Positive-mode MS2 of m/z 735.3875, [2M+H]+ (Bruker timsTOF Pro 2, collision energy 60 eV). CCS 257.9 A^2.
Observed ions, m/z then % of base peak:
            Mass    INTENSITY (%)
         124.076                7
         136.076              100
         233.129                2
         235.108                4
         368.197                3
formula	C21H25N3O3
smiles	Cc1cc(C)c(CNC(=O)C2CC(=O)N(CCc3ccccc3)C2)c(=O)[nH]1
